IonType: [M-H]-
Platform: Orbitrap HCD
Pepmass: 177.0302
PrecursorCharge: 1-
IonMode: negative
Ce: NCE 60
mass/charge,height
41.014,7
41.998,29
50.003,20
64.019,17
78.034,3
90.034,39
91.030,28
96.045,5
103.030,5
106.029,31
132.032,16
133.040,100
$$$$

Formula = C8H6N2O3
Diagnostic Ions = 41.998 = cyanate
Smiles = O=C1Cc2c(C(=O)O)ccnc2N1
